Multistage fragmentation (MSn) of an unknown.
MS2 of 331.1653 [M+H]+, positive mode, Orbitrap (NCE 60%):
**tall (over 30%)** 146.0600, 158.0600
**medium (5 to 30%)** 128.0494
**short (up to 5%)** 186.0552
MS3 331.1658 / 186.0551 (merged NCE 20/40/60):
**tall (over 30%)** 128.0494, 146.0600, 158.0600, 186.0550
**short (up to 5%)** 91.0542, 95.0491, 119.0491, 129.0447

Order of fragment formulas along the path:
C18H23N2O4+, minus C7H15NO2 gives C11H8NO2+
- Molecular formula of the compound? C18H22N2O4
- Write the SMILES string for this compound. c1ccc2c(=O)n(CC(=O)NC(CC)(CC)C(=O)OC)ccc2c1
